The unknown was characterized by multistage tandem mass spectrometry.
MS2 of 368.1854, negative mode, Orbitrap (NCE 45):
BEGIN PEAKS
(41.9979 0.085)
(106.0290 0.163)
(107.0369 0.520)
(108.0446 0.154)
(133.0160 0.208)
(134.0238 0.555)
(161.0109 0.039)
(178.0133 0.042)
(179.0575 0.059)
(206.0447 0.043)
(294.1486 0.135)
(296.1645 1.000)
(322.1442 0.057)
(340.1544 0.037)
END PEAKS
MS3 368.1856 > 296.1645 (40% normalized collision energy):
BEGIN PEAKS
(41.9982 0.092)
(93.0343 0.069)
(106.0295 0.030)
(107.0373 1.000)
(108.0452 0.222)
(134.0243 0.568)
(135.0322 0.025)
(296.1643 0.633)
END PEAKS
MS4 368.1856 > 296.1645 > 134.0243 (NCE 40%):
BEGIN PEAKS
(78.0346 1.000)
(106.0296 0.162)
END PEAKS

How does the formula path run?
C22H26NO4- -(C3H4O2)-> C19H22NO2- -(C12H18)-> C7H4NO2-
{"adduct": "[M-H]-", "formula": "C22H27NO4", "smiles": "CCOC(=O)c1cc(NC(=O)C(C)c2ccc(CC(C)C)cc2)ccc1O"}
